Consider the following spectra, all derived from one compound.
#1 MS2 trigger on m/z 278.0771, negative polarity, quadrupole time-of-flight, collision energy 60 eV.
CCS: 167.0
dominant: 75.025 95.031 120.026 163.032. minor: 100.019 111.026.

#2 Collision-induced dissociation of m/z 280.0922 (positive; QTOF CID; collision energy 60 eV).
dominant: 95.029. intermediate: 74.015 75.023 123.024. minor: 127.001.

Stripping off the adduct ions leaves 279.0844 from 278.0771 as [M-H]-, 279.0849 from 280.0922 as [M+H]+.
Formula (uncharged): C13H14FN3OS
Note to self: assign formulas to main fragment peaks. from the [M-H]- precursor, 120.026 C7H3FN-; 100.019 C7H2N-; 95.031 C6H4F-
Suggested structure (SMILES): CC(C)(C)c1nsc(NC(=O)c2cccc(F)c2)n1
